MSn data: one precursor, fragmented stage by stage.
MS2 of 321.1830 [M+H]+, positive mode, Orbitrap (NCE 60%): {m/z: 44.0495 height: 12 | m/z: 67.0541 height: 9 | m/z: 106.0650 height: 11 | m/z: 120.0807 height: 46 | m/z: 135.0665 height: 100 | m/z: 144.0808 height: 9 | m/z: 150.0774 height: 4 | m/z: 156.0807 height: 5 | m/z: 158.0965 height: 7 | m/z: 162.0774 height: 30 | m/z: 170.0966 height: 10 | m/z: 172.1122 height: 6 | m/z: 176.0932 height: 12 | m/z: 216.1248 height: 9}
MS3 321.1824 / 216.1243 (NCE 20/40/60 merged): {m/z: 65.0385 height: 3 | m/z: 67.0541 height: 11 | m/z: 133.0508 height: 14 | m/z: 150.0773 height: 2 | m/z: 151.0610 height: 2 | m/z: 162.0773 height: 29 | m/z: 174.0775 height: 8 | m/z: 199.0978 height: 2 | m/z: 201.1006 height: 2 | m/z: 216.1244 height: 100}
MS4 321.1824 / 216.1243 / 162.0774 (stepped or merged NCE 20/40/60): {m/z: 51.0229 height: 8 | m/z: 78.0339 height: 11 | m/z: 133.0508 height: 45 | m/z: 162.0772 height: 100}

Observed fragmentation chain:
C18H21N6+, minus C7H7N gives C11H14N5+, minus C4H6 gives C7H8N5+
1. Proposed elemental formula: C18H20N6
2. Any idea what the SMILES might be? Cn1ncc2c(N3CC4CN(c5ccccc5)CC4C3)ncnc21
